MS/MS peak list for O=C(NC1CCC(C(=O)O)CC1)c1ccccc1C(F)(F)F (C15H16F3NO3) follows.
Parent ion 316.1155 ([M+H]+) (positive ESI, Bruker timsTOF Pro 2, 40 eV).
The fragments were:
- Abundant, >30%: 173.0216
- Less abundant, 5-30%: 150.0358, 145.0266, 130.0293, 81.0706
- Low abundance, <5%: 170.0420
Ion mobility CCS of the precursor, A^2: 162.2
